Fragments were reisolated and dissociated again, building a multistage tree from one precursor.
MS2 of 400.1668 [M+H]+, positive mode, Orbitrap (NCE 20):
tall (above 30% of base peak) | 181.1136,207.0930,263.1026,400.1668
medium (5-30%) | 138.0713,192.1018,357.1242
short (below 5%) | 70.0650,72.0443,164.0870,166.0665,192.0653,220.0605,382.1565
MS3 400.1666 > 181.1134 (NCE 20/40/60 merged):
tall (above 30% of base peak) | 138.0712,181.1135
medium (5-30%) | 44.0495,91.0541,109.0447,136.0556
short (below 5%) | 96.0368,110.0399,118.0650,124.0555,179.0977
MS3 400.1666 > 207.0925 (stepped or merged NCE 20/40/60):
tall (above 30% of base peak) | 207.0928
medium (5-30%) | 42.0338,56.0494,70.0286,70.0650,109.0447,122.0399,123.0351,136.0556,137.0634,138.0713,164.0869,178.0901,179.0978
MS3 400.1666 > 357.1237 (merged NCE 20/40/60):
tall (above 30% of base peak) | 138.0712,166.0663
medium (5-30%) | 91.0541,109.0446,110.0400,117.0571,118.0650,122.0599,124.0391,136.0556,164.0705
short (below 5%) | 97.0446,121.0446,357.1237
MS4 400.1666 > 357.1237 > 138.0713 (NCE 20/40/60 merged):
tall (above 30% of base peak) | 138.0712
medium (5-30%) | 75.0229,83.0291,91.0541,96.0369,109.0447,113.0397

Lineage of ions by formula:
C21H23FN3O4+ -(C11H9NO4)-> C10H14FN2+
C21H23FN3O4+ -(C10H11NO3)-> C11H12FN2O+
C21H23FN3O4+ -(C2H5N)-> C19H18FN2O4+ -(C11H9NO4)-> C8H9FN+
Neutral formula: C21H22FN3O4. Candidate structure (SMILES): CC1(C)Oc2ccc(NC(=O)C(=O)N3CCN(c4ccc(F)cc4)CC3)cc2O1.
